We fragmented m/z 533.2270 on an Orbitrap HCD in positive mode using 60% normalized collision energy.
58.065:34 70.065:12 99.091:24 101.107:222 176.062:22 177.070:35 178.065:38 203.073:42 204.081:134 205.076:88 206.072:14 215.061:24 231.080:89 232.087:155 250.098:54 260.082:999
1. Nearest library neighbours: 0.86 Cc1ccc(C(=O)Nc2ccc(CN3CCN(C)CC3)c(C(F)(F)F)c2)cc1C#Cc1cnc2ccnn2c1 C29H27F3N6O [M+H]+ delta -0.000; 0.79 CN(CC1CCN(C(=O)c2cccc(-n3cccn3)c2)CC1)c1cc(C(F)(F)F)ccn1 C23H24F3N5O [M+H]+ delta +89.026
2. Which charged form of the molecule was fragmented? [M+H]+
3. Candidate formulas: C29H27F3N6O (-0.2 ppm), C28H35Cl2FN4O (+4.8 ppm), C19H35ClF2N6O7 (-5.0 ppm); 195 CHNOPSFCl formulas within 5 ppm
4. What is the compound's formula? C29H27F3N6O
5. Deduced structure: c12cn[nH]c1ncc(C#Cc1cc(C(=O)Nc3ccc(CN4CCN(C)CC4)c(C(F)(F)F)c3)ccc1C)c2
